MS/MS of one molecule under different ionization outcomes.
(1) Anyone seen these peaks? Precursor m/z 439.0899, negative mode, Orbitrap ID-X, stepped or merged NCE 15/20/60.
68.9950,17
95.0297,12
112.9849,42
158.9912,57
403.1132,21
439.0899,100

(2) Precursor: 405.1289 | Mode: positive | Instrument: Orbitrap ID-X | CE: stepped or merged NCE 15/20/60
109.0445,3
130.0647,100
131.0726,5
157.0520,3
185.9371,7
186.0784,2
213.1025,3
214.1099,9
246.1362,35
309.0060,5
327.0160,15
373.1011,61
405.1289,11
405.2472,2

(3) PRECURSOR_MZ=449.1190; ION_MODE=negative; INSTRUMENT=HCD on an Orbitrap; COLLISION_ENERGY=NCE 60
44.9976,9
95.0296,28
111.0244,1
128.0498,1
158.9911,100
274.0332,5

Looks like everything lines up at 404.1205 from 439.0899 as [M+Cl]-, 404.1216 from 405.1289 as [M+H]+, 404.1208 from 449.1190 as [M+HCOO]- neutral.
What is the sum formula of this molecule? C20H21FN2O4S
Which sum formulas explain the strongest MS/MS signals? from the [M+Cl]- precursor, 403.1132 C20H20FN2O4S-, 95.0297 C6H4F-
Annotated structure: COCCCNC(=O)Cn1cc(S(=O)(=O)c2ccc(F)cc2)c2ccccc21
